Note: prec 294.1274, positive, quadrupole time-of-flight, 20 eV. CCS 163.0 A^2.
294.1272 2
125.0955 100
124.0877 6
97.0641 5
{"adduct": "[M+H]+", "neutral_mass": "293.1198", "candidate_formulas": "C14H19N3O2S (+1.1 ppm), C11H18ClF2N5 (-6.0 ppm), C15H20NO3P (+7.0 ppm); 28 CHNOPSFCl formulas within 10 ppm", "formula": "C14H19N3O2S", "fragments": "124.0877 C6H10N3+", "smiles": "CCn1c(C)nnc1CS(=O)c1ccc(COC)cc1", "name": "4-ethyl-3-{[4-(methoxymethyl)benzenesulfinyl]methyl}-5-methyl-4H-1,2,4-triazole"}
